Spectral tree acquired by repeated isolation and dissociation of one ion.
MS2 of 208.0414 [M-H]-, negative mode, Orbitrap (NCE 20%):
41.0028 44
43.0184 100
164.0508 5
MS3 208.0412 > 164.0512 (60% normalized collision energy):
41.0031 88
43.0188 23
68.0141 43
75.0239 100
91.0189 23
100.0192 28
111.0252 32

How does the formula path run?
C10H7FNO3- -(CO2)-> C9H7FNO-
- Chemical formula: C10H8FNO3
- Propose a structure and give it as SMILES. O=C(O)C1CC(c2cccc(F)c2)=NO1
